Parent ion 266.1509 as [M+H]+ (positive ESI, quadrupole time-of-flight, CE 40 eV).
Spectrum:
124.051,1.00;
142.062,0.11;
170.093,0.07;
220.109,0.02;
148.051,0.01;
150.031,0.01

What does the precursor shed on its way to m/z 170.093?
C6H8O
What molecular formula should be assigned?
C13H19N3O3
What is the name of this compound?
ethyl 3-(2-cyclobutylacetamido)-1-methyl-1H-pyrazole-4-carboxylate
Molecular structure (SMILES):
CCOC(=O)c1cn(C)nc1NC(=O)CC1CCC1
